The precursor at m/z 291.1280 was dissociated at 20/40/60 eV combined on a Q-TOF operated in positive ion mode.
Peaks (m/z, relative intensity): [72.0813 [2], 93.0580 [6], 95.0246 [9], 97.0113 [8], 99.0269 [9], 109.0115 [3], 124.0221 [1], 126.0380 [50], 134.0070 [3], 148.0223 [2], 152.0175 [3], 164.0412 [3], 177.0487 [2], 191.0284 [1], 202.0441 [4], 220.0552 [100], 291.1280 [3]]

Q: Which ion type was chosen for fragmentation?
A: [M+H]+
Q: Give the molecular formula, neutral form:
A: C14H18N4OS
Q: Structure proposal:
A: O=C(NCC(c1cccs1)N1CCCC1)c1ncc[nH]1
